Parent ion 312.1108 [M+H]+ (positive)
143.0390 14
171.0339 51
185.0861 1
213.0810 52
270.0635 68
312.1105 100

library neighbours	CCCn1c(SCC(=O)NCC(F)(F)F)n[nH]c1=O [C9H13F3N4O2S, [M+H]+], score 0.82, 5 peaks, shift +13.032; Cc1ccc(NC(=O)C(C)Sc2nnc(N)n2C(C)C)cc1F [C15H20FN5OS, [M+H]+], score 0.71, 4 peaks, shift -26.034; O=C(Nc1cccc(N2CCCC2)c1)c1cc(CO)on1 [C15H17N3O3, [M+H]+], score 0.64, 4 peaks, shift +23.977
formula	C10H16F3N5OS
smiles	CC(Sc1nnc(N)n1C(C)C)C(=O)NCC(F)(F)F
instrument	Bruker timsTOF Pro 2
collision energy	20 eV
ccs	166.1
